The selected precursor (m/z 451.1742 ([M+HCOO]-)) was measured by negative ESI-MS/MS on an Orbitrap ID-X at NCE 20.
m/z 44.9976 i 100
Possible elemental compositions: C29H26S (+1.2 ppm), C21H22N6O3 (+1.6 ppm), C13H32ClN4O6P (+2.9 ppm), C17H27F5O5 (-4.6 ppm); 73 CHNOPSFCl formulas within 5 ppm
Formula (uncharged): C21H22N6O3
What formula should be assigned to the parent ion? C22H23N6O5-
What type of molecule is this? Organoheterocyclic compounds > Diazinanes > Piperazines
Functional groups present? amide; pyridine; piperazine; furan
What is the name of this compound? 7-{4-OXO-4-[4-(2-PYRIDYL)PIPERAZINO]BUTYL}FURO[2',3':4,5]PYRROLO[1,2-D][1,2,4]TRIAZIN-8(7H)-ONE
Structure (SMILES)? O=C(CCCn1ncn2c(cc3occc32)c1=O)N1CCN(c2ccccn2)CC1
